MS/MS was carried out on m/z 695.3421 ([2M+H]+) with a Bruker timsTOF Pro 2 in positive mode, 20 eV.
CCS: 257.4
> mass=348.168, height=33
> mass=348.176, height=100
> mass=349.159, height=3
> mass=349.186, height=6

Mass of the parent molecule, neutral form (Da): 347.1667
Which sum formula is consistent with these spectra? C18H25N3O2S
Ion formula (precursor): C36H51N6O4S2+
